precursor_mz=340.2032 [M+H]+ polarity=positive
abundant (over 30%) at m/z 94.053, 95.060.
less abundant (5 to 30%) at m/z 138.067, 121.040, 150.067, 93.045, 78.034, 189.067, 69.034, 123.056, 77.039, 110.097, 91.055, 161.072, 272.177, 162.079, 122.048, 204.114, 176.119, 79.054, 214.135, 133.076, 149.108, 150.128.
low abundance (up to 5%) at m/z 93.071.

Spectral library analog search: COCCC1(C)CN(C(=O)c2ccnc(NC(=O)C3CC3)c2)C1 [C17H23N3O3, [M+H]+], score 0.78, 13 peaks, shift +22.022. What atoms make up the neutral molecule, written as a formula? C20H25N3O2. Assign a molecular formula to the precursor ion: C20H26N3O2+. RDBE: 10. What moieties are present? amide; pyridine; pyrrolidine. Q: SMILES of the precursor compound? O=C(Nc1cc(C(=O)N2CC(C3CC3)CC2C2CC2)ccn1)C1CC1. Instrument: Bruker timsTOF Pro 2. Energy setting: 60 eV. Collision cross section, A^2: 194.0.
